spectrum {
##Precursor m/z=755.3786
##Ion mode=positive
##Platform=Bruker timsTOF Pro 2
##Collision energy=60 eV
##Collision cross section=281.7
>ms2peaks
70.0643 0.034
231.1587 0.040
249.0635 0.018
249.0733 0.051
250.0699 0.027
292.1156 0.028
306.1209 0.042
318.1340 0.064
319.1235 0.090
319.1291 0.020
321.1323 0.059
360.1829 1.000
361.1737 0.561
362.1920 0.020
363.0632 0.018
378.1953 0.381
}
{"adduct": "[2M+H]+", "formula": "C21H23N5O2", "smiles": "CN1CCN(C(=O)c2ccc(-n3cnc4ccccc4c3=O)cc2)C(CN)C1", "name": "3-{4-[2-(aminomethyl)-4-methylpiperazine-1-carbonyl]phenyl}-3,4-dihydroquinazolin-4-one"}
